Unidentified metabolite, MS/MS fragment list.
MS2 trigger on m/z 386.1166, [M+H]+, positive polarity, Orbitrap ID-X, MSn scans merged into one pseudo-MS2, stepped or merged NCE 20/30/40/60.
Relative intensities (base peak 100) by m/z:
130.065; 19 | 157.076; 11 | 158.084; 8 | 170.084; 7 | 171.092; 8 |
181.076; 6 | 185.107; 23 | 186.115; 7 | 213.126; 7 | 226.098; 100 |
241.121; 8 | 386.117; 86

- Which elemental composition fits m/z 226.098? C13H12N3O+
- what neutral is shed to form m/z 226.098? C6H8O3S
- State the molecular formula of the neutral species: C19H19N3O4S
- Unsaturation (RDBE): 12
- Notes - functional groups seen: amide, sulfone, benzene ring, furan, pyrazole
- Deduced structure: Cn1nc(-c2ccccc2)cc1C(=O)N1CC(S(=O)(=O)Cc2ccco2)C1
